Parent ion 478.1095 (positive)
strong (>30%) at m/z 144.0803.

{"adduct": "[M+H]+", "formula": "C21H23N3O6S2", "fragments": "144.0803 C10H10N+", "groups": "lactam; sulfonamide; benzene ring; indole", "smiles": "CCOc1ccc(N2C(=O)CCS2(=O)=O)cc1S(=O)(=O)NCCc1c[nH]c2ccccc12", "instrument": "Orbitrap ID-X", "collision_energy": "NCE 20"}
